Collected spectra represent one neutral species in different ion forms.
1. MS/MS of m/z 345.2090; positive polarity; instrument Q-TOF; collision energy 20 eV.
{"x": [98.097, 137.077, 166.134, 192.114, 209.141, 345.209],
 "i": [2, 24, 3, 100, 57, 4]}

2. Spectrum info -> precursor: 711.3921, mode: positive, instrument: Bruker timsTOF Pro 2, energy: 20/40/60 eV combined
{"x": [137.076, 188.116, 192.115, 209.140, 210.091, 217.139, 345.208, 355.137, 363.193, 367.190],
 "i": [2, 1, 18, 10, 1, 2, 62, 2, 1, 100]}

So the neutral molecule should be 344.2017 from 345.2090 as [M+H]+; 344.2014 from 711.3921 as [2M+Na]+.
Molecular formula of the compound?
C19H25FN4O
What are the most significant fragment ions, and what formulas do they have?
from the [M+H]+ precursor, 209.141 C10H17N4O+; 192.114 C10H14N3O+; 137.077 C9H10F+
Putative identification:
N-[1-(3-fluoro-4-methylphenyl)ethyl]-4-[(1H-pyrazol-1-yl)methyl]piperidine-1-carboxamide
Please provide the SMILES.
n1(CC2CCN(C(=O)NC(C)c3ccc(C)c(F)c3)CC2)cccn1
